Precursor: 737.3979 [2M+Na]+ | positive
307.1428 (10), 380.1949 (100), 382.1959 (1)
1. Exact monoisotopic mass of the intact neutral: 357.2052
2. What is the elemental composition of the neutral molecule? C20H27N3O3
3. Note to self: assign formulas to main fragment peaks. 380.1949 C20H27N3NaO3+, 307.1428 C17H20N2NaO2+
4. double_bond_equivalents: 9
5. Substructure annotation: amide; alcohol; benzene ring; indole; piperidine
6. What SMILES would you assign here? CNC(=O)CC1(O)CCCN(C(=O)CCc2cn(C)c3ccccc23)C1
7. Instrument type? Bruker timsTOF Pro 2
8. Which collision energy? stepped 20/40/60 eV
